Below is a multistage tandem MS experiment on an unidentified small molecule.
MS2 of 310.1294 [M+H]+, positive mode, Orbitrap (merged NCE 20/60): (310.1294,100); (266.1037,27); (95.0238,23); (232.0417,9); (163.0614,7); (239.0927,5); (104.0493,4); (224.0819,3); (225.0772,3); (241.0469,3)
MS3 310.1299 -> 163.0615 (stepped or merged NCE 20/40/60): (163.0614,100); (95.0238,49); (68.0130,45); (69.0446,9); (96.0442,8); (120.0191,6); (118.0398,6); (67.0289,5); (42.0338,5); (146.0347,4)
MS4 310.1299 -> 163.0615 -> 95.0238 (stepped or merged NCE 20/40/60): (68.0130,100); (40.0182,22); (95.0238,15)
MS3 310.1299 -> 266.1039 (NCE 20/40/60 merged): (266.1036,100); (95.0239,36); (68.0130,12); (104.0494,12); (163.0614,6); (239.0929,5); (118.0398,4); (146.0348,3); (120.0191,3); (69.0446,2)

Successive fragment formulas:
C16H16N5O2+ -(C2H4O)-> C14H12N5O+
{"formula": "C16H15N5O2", "smiles": "c1(=O)nc(-c2ccccc2)[nH]c2nc(N3CCOCC3)ncc12"}
